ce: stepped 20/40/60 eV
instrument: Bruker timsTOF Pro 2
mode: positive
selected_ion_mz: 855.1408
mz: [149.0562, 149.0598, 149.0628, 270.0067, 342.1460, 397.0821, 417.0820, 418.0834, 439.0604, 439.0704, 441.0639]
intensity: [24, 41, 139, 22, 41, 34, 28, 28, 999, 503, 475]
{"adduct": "[2M+Na]+", "formula": "C18H16ClF3N2O4", "fragments": "149.0598 C9H9O2+", "smiles": "CN(Cc1ccc2c(c1)OCCO2)C(=O)Cn1cc(C(F)(F)F)cc(Cl)c1=O"}
